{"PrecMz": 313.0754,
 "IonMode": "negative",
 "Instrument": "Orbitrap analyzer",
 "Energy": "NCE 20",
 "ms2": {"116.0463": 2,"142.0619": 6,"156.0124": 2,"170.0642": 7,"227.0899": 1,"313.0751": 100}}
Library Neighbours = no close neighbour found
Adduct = [M-H]-
Formula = C15H14N4O2S
